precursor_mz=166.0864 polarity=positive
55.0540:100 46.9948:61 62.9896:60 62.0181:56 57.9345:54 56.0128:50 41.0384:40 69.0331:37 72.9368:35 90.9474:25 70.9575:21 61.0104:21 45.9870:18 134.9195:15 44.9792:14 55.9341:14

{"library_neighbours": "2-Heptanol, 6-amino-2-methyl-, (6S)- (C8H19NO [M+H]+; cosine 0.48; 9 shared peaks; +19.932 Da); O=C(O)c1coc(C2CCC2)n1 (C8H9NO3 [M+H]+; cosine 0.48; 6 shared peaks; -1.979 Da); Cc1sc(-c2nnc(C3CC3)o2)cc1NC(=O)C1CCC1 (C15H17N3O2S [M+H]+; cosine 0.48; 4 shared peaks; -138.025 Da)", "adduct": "[M+H-H2O]+", "formula": "C9H13NO3", "fragments": "69.0331 C4H5O+, 56.0128 C2H2NO+, 55.0540 C4H7+, 41.0384 C3H5+", "smiles": "O=C(O)C1(C(=O)N2CCCC2)CC1", "instrument": "Orbitrap ID-X", "collision_energy": "60% (normalized)"}
